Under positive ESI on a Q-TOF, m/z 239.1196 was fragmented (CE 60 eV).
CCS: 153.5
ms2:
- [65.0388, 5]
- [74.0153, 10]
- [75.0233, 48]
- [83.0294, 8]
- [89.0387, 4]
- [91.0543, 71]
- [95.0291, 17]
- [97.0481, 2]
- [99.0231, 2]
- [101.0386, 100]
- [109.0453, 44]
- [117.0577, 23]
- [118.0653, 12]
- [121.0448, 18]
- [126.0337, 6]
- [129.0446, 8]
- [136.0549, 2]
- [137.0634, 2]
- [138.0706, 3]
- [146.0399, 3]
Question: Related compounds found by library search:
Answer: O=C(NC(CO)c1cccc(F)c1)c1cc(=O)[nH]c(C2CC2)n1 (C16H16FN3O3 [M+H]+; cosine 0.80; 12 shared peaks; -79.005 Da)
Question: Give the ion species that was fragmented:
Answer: [M+H-CH3OH]+
Question: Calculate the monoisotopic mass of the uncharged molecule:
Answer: 270.1380
Question: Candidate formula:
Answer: C13H19FN2O3
Question: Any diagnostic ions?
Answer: 109.0453 = fluorobenzyl; 91.0543 = benzyl/tropylium
Question: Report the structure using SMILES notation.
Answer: N(C(=O)NCC(OC)c1ccc(F)cc1)C(C)CO
Question: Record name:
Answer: 1-[2-(4-fluorophenyl)-2-methoxyethyl]-3-(1-hydroxypropan-2-yl)urea
